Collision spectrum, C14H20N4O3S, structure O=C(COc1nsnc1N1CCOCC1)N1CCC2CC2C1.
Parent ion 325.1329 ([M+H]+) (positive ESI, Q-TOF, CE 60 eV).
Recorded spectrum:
79.0553	14
81.0713	10
82.0661	37
90.0018	10
96.0818	13
144.0235	100
172.0550	21
200.0501	11
Ion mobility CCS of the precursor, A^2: 171.3
